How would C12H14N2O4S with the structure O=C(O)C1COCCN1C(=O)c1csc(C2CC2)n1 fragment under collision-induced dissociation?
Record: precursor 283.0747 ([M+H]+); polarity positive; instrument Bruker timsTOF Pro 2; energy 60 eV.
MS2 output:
Product m/z           Relative intensity    Annotation
-----------------------------------------------------------------
152.0170              0.66                  C7H6NOS+
124.0219              0.71                  C6H6NS+
97.0111               1.00
86.0603               0.10                  C4H8NO+
84.9744               0.18
84.0026               0.12
83.9903               0.08                  C3H2NS+
80.0495               0.36
